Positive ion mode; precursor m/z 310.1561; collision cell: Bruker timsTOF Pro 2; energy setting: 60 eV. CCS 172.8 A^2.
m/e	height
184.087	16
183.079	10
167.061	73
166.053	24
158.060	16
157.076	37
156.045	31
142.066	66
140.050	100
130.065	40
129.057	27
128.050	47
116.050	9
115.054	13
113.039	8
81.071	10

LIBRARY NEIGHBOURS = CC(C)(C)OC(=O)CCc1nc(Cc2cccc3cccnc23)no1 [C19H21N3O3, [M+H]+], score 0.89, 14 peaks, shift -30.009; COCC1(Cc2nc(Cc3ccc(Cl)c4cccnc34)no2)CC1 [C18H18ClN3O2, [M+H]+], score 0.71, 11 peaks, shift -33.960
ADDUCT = [M+H]+
CANDIDATE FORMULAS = C16H24NO3P (-1.8 ppm), C9H21FN7O2P (+3.2 ppm), C18H19N3O2 (+3.5 ppm), C10H20F5N3O2 (+4.1 ppm), C10H24ClN7S (-4.6 ppm); 26 CHNOPSFCl formulas within 10 ppm
FORMULA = C18H19N3O2
SMILES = CC1(c2nc(Cc3cccc4cccnc34)no2)CCOCC1
NAME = 8-{[5-(4-methyloxan-4-yl)-1,2,4-oxadiazol-3-yl]methyl}quinoline
